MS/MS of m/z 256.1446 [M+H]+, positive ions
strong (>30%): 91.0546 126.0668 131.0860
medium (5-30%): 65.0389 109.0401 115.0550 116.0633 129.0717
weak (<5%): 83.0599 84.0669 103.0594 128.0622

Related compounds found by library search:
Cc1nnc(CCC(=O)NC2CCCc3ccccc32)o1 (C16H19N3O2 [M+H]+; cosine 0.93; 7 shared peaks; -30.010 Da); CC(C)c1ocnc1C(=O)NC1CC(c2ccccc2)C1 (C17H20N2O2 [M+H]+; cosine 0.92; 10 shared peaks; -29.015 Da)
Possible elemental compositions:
C15H17N3O (+0.6 ppm), C13H22NO2P (-5.8 ppm), C9H19F2N3O3 (-8.3 ppm), C8H22N3O4P (+9.9 ppm); 11 CHNOPSFCl formulas within 10 ppm
Proposed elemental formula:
C15H17N3O
Which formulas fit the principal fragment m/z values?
131.0860 C10H11+, 126.0668 C5H8N3O+, 91.0546 C7H7+
Elucidated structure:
Cn1cc(C(=O)NC2CCCc3ccccc32)cn1
Instrument:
Bruker timsTOF Pro 2
Energy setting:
stepped 20/40/60 eV
Collision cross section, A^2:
158.7
